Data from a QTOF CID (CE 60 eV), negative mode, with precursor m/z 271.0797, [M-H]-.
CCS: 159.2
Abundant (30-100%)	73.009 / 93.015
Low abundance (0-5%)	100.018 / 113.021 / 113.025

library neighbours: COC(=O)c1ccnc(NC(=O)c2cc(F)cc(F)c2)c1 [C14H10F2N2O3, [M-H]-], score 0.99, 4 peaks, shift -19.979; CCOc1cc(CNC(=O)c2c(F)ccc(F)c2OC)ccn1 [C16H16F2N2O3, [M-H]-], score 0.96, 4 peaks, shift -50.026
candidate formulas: C7H18FN4O2PS (-0.9 ppm), C14H10F2N4 (-1.4 ppm), C13H15ClF2N2 (-8.1 ppm); 36 CHNOPSFCl formulas within 10 ppm
formula: C14H10F2N4
precursor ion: C14H9F2N4-
fragments: 113.021 C6H3F2-, 93.015 C6H2F-, 73.009 C6H-
smiles: Fc1ccc(CNc2ccc3nccnc3n2)c(F)c1
